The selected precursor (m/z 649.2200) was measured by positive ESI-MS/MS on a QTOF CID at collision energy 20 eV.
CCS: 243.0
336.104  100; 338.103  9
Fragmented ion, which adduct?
[2M+Na]+
Which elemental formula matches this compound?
C15H20FNO3S
